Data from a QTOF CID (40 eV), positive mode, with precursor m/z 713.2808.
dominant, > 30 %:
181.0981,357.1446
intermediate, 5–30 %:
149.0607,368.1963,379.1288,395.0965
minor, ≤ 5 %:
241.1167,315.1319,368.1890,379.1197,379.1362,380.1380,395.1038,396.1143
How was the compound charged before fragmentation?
[2M+H]+
What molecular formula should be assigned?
C19H20N2O5
Product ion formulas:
357.1446 C19H21N2O5+, 181.0981 C9H13N2O2+, 149.0607 C9H9O2+
Structure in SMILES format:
COc1ccc(NC(C)=O)cc1NC(=O)Cc1ccc2c(c1)OCCO2
